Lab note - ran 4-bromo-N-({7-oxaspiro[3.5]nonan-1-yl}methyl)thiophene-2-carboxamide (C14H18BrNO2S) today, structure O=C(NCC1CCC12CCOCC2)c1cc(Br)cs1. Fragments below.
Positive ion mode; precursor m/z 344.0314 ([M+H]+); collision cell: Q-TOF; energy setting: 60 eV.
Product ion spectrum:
**s, over 30%** 188.901 [C5H2BrOS+]
**m, 5 to 30%** 77.039 [C6H5+], 81.988 [C4H2S+], 116.934, 160.907 [C4H2BrS+]
**w, up to 5%** 79.055 [C6H7+], 84.004 [C4H4S+], 91.054 [C7H7+], 95.087 [C7H11+]
